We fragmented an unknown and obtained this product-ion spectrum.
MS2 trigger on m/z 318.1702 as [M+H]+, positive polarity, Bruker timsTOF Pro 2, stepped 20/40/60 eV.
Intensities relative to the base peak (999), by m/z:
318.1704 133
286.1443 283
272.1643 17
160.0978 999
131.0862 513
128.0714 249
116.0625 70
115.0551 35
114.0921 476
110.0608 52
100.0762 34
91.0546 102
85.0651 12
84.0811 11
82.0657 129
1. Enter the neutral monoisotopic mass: 317.1627
2. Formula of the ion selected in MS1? C18H24NO4+
3. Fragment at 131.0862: C10H11+
4. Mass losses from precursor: CH4O (methanol) to 286.1443
5. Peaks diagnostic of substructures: 91.0546 = benzyl/tropylium
6. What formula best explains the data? C18H23NO4
7. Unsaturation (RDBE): 8
8. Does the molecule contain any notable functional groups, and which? carboxylic acid; amide; methoxy; benzene ring; pyrrolidine
9. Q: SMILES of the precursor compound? COCC1(C(=O)O)CCCN1C(=O)Cc1ccc2c(c1)CCC2
